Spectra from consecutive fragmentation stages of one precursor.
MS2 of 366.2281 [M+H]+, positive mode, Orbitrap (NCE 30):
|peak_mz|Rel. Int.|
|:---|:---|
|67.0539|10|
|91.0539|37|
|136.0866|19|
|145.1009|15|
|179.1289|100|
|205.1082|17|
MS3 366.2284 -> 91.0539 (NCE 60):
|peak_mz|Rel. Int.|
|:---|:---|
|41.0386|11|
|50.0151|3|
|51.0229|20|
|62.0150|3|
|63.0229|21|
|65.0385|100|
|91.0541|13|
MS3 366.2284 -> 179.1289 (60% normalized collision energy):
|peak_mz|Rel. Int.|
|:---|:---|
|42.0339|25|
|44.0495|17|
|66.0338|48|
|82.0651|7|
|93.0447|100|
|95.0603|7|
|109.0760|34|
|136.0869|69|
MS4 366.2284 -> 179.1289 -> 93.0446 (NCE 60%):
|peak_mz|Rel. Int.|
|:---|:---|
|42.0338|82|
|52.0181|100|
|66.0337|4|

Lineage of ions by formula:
C21H28N5O+ -(C14H21N5O)-> C7H7+
C21H28N5O+ -(C12H13NO)-> C9H15N4+ -(C4H10N2)-> C5H5N2+
Which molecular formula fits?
C21H27N5O
Compound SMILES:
C=CCCC(NC(=O)N1CCN(c2nccnc2C)CC1)c1ccccc1
